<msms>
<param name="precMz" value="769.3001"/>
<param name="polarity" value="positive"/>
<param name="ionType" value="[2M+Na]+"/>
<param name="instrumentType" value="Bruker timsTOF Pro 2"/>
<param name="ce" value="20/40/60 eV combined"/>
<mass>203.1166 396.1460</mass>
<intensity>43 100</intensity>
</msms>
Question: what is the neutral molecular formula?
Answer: C20H24ClN3O2
Question: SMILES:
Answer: Cc1cnc(CN(C)C(=O)NC2CCc3c(Cl)cccc32)c(C)c1OC
